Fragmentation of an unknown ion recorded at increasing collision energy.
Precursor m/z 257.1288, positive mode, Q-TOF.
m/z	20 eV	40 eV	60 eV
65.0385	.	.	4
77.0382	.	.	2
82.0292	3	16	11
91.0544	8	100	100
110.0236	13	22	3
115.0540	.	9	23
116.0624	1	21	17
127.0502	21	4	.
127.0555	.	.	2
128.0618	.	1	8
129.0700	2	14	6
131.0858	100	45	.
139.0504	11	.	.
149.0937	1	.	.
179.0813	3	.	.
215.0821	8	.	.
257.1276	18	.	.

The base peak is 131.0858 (C10H11+) when the collision energy is low and 91.0544 (C7H7+) when it is high.
Q: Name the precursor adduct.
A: [M+H]+
Q: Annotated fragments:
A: 139.0504 C6H7N2O2+; 131.0858 C10H11+; 129.0700 C10H9+; 127.0502 C5H7N2O2+; 116.0624 C9H8+; 115.0540 C9H7+; 110.0236 C5H4NO2+; 91.0544 C7H7+
Q: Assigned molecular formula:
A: C15H16N2O2
Q: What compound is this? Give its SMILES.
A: Cc1cc(C(=O)NC(c2ccccc2)C2CC2)on1
